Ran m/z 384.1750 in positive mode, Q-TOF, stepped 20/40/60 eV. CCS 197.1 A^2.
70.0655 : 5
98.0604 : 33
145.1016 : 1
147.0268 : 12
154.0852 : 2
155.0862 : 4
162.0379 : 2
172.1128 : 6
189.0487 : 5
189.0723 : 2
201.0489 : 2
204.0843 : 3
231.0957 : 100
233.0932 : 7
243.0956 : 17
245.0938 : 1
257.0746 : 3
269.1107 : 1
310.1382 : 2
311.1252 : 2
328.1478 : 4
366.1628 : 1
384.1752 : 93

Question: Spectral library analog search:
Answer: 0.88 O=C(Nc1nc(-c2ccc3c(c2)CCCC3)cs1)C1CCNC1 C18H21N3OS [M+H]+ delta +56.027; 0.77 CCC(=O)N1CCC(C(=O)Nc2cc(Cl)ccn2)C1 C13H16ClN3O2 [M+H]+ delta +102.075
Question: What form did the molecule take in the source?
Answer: [M+H]+
Question: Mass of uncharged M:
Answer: 383.1667
Question: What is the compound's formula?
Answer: C21H25N3O2S
Question: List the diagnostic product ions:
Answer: 70.0655 = pyrrolinium (proline/pyrrolidine immonium)
Question: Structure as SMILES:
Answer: C1CC(C(=O)Nc2nc(-c3ccc4c(c3)CCCC4)cs2)CN1C(=O)CC
